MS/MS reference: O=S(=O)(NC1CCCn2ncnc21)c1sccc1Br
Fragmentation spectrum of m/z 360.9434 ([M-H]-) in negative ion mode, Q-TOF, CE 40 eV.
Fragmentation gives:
68.0245:40 (C2H2N3-), 77.9646:25 (NO2S-), 78.9193:666 (Br-), 135.0681:57 (C6H7N4-), 160.9068:999 (C4H2BrS-), 162.9093:83, 360.9437:31 (C10H10BrN4O2S2-)
Collision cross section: 164.6
